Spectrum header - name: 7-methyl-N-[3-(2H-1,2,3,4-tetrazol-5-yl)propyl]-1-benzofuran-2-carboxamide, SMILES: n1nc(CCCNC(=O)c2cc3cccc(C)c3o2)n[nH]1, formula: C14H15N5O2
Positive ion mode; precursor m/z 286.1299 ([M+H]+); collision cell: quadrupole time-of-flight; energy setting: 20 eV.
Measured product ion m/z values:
126.067:2, 159.045:100 C10H7O2+, 173.072:2, 188.072:6 C11H10NO2+, 216.102:53 C13H14NO2+, 240.114:3, 241.098:2, 258.124:5, 286.131:3 C14H16N5O2+
